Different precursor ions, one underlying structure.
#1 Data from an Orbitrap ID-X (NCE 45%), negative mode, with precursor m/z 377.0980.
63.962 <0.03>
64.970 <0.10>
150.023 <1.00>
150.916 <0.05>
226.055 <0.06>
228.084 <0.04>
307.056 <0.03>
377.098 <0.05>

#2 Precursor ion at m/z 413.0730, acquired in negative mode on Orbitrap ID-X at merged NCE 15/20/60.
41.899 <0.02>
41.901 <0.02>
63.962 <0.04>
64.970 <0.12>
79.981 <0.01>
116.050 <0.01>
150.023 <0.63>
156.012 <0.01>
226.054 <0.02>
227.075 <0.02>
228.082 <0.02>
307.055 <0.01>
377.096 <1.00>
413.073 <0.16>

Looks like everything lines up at 378.1053 from 377.0980 as [M-H]-, 378.1036 from 413.0730 as [M+Cl]- neutral.
What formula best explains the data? C18H19FN2O4S
Annotate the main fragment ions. from the [M+Cl]- precursor, 377.096 C18H18FN2O4S-; 150.023 C4H8NO3S-; 64.970 HO2S-; 63.962 O2S-
Candidate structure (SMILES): c1cc(NC(=O)c2cccc(S(=O)(=O)NC3CCOC3)c2)cc(C)c1F
